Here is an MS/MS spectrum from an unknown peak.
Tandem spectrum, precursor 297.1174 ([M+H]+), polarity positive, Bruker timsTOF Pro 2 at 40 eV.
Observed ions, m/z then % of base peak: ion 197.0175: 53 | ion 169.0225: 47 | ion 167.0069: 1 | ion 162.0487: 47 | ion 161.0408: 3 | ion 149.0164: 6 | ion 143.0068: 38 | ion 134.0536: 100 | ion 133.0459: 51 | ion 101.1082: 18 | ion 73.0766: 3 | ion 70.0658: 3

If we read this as [M+H]+, the neutral should be 297.1174 - 1.0073 = 296.1101 Da.
Formula: C15H18ClFN2O, +3.2 ppm, RDBE 7 (one of 33 candidates at 10 ppm).
Product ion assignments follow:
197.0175 C10H7ClFO+, loss of C5H12N2
169.0225 C9H7ClF+, loss of C6H12N2O
161.0408 C10H6FO+, loss of C5H13ClN2
143.0068 C7H5ClF+, loss of C8H14N2O
134.0536 C9H7F+, loss of C6H12ClN2O
133.0459 C9H6F+, loss of C6H13ClN2O
101.1082 C5H13N2+, loss of C10H6ClFO
The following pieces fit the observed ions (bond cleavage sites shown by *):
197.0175 *C(=O)C1CC1c1c(F)cccc1Cl
169.0225 *C1CC1c1c(F)cccc1Cl
161.0408 *C(=O)C1CC1c1c(*)cccc1F
143.0068 *C(*)c1c(F)cccc1Cl
The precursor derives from 2-(2-chloro-6-fluorophenyl)-N-methyl-N-(pyrrolidin-3-yl)cyclopropane-1-carboxamide (C15H18ClFN2O), SMILES CN(C(=O)C1CC1c1c(F)cccc1Cl)C1CCNC1.
